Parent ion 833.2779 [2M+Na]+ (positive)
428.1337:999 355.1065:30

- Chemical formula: C21H19N5O4
- Instrument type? Bruker timsTOF Pro 2
- CE: 40 eV
- CCS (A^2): 277.1
